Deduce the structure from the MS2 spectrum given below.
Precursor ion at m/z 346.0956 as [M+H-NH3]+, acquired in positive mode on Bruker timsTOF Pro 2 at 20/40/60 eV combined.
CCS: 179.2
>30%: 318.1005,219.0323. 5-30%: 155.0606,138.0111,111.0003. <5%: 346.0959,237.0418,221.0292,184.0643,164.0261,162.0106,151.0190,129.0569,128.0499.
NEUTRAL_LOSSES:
CO (carbon monoxide) to 318.1005
Which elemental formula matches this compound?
C17H19ClN4O3
SMILES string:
Cc1cn(-c2ccccc2Cl)nc1C(=O)N1CCOC(C)C1C(N)=O
What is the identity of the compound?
(2R,3S)-4-[1-(2-chlorophenyl)-4-methyl-1H-pyrazole-3-carbonyl]-2-methylmorpholine-3-carboxamide
